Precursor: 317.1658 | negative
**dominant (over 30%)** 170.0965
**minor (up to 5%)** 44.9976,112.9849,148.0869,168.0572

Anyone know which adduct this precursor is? [M-H]-. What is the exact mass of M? 318.1732. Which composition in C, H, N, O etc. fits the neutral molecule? C21H22N2O. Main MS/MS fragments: 168.0572 C12H8O-. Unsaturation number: 12. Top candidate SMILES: CCc1nc2ccccc2c(C(=O)Nc2c(C)cccc2C)c1C. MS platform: Orbitrap ID-X. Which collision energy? 45% (normalized).
